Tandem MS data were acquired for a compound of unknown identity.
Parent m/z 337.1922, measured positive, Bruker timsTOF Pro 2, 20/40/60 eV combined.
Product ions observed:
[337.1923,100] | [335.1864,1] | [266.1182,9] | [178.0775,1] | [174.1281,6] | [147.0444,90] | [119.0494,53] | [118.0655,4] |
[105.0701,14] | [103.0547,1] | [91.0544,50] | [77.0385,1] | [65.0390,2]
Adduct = [M+H]+
Formula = C21H24N2O2
Groups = amide; tertiary amine; benzene ring; pyrrolidine
Smiles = c1(CNC(=O)c2ccc3c(c2)COC3)ccccc1CN1CCCC1
